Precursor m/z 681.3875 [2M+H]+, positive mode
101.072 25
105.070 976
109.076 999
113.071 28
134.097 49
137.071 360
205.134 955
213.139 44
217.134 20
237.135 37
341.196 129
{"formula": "C19H24N4O2", "fragments": "341.196 C19H25N4O2+; 237.135 C11H17N4O2+; 205.134 C12H17N2O+; 137.071 C7H9N2O+; 134.097 C9H12N+; 109.076 C6H9N2+; 105.070 C8H9+", "groups": "amide, lactam, benzene ring, pyrazole", "smiles": "Cc1ccc(CN2CCC(NC(=O)Cc3c(C)n[nH]c3C)C2=O)cc1", "name": "2-(3,5-dimethyl-1H-pyrazol-4-yl)-N-{1-[(4-methylphenyl)methyl]-2-oxopyrrolidin-3-yl}acetamide", "instrument": "Bruker timsTOF Pro 2", "collision_energy": "60 eV", "ccs": "264.6"}
